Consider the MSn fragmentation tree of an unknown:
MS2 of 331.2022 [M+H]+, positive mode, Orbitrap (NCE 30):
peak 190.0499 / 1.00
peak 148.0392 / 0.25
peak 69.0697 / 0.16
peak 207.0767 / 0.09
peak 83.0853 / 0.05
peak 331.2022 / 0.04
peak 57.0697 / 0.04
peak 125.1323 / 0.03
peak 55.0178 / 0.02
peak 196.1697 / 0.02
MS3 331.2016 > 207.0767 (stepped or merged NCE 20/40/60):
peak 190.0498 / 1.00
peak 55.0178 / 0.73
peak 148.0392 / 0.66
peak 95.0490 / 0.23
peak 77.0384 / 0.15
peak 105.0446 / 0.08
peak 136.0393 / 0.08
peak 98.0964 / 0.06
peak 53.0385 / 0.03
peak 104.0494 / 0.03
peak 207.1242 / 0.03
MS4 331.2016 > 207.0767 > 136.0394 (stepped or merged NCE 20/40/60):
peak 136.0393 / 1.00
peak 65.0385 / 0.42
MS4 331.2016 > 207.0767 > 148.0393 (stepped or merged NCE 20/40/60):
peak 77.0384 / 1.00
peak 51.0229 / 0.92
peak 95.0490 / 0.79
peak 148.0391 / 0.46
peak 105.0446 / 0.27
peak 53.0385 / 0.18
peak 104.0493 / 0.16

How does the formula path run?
C19H27N2O3+ -(C9H16)-> C10H11N2O3+ -(C3H5NO)-> C7H6NO2+
C19H27N2O3+ -(C9H16)-> C10H11N2O3+ -(C2H5NO)-> C8H6NO2+
Anyone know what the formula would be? C19H26N2O3
Structure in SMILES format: CC1CC(NC(=O)CCn2c(=O)oc3ccccc32)CC(C)(C)C1
What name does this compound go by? 3-(2-oxo-1,3-benzoxazol-3(2H)-yl)-N-(3,3,5-trimethylcyclohexyl)propanamide
